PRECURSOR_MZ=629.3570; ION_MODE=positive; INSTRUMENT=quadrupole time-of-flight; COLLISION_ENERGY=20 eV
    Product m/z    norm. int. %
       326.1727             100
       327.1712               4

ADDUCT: [2M+Na]+
NEUTRAL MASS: 303.1834
FORMULA: C18H25NO3
FRAGMENTS: 326.1727 C18H25NNaO3+
